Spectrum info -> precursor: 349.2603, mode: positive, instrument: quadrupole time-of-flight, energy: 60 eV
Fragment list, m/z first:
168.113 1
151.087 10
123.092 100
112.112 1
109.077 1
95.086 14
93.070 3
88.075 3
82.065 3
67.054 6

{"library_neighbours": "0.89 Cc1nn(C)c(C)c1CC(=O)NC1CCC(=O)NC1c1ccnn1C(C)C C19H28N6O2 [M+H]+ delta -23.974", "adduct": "[M+H]+", "neutral_mass": "348.2525", "candidate_formulas": "C19H32N4O2 (+1.4 ppm), C19H40OS2 (+2.8 ppm), C12H29FN10O (+5.9 ppm); 14 CHNOPSFCl formulas within 10 ppm", "formula": "C19H32N4O2", "fragments": "151.087 C8H11N2O+; 123.092 C7H11N2+; 95.086 C7H11+; 67.054 C5H7+", "smiles": "Cc1nn(C)c(C)c1CC(=O)NCC1(N2CCOCC2)CCCCC1"}
